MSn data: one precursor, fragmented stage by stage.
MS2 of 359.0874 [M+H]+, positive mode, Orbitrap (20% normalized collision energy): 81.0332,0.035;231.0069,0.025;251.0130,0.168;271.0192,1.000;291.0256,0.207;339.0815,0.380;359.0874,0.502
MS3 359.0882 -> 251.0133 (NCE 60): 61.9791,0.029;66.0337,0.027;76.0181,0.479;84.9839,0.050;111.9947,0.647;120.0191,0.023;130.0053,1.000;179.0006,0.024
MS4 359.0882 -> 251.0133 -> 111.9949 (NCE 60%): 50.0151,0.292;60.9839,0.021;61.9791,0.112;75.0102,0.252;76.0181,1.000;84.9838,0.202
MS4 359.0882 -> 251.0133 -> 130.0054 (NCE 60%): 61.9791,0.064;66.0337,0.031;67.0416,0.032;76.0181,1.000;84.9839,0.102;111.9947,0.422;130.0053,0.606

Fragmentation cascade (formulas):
C15H15ClF3N4O+ -(C5H10F2)-> C10H5ClFN4O+ -(C5H2FN3O)-> C5H3ClN+
{"formula": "C15H14ClF3N4O", "smiles": "n1cc(C(=O)NC2CCCC2)c(C(F)(F)F)n1-c1ncccc1Cl"}
